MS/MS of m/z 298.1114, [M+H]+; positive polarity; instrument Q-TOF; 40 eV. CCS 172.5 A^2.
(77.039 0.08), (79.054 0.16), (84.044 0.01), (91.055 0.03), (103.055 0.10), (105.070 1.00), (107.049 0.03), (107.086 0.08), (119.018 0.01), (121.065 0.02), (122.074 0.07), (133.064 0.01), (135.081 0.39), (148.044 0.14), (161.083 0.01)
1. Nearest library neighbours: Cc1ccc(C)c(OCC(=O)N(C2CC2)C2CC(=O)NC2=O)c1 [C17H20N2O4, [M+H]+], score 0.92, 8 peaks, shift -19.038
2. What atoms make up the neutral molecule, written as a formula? C14H19NO4S
3. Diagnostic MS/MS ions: 77.039 = phenyl
4. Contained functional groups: amide; sulfone; benzene ring
5. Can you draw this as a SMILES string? Cc1ccc(OCC(=O)NC2CCS(=O)(=O)C2)c(C)c1
